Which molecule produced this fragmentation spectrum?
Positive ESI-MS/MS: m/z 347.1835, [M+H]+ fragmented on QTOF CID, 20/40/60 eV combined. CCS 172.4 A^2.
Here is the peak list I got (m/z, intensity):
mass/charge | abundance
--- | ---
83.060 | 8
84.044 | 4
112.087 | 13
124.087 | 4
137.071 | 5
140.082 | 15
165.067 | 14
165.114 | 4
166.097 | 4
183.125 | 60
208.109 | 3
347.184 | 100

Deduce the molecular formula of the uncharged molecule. C16H22N6O3
Best-matching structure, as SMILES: CCc1n[nH]c(C2CN(C(=O)CCc3nc(C4CC4)no3)CCO2)n1
